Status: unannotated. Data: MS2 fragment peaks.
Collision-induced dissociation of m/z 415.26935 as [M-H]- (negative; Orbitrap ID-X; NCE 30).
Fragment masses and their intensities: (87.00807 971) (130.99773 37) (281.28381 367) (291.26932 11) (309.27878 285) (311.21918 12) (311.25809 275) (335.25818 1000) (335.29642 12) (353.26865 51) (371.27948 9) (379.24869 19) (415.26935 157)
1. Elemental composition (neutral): C22H40O7
2. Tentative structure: CCCCCCCCCCCCCCCCC(C(=O)O)C(O)(CC(=O)O)C(=O)O
3. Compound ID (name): Agaric acid
4. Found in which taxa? Ischnoderma benzoinum
